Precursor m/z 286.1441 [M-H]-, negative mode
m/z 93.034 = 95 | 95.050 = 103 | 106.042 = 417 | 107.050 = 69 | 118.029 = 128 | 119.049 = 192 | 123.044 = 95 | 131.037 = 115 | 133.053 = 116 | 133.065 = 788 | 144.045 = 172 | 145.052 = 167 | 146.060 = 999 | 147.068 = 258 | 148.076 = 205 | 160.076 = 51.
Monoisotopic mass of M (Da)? 287.1521
Formula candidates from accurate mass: C7H19F2N7O3 (-1.3 ppm), C17H21NO3 (-2.7 ppm), C10H18FN7O2 (+2.7 ppm), C8H23FN5O3P (-3.1 ppm), C9H23ClFN5O2 (-3.7 ppm); 9 CHNOPSFCl formulas within 5 ppm
Give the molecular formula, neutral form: C17H21NO3
Assign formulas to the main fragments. 148.076 C9H10NO-, 147.068 C9H9NO-, 146.060 C9H8NO-, 133.065 C9H9O-, 106.042 C7H6O-
Class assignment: Benzenoids > Benzene and substituted derivatives > Phenethylamines
Which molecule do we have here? ritodrine
Tentative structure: CC(NCCc1ccc(O)cc1)C(O)c1ccc(O)cc1
Instrument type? Orbitrap ID-X
Which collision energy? NCE 60
